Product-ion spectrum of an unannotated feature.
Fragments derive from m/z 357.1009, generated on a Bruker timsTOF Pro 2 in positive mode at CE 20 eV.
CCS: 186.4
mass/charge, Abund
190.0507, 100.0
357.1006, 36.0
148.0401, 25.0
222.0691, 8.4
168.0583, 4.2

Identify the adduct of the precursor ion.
[M+H]+
exact_mass_neutral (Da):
356.0928
Assignment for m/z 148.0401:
C8H6NO2+
Top-ranked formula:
C19H17ClN2O3
Determine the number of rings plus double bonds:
12
Structural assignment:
O=C(CCn1c(=O)oc2ccccc21)N1CCc2ccc(Cl)cc2C1
